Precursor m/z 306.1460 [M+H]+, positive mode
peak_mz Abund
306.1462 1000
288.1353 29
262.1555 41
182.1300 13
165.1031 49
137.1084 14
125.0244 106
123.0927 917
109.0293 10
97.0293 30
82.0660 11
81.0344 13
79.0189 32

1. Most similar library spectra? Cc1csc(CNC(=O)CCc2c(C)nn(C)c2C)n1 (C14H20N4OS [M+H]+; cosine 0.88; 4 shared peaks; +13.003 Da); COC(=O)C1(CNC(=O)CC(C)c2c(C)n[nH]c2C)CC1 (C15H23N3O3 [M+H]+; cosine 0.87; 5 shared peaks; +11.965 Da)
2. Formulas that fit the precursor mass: C8H16F5N7 (0.0 ppm), C16H15N7 (-0.6 ppm), C13H24FN3S2 (-2.8 ppm), C15H19N3O4 (+3.8 ppm), C10H17F2N7O2 (-8.0 ppm); 28 CHNOPSFCl formulas within 10 ppm
3. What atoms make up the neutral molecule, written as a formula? C15H19N3O4
4. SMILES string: Cc1nn(C)c(C)c1CCC(=O)NCc1ccc(C(=O)O)o1
5. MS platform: Bruker timsTOF Pro 2
6. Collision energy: 20/40/60 eV combined
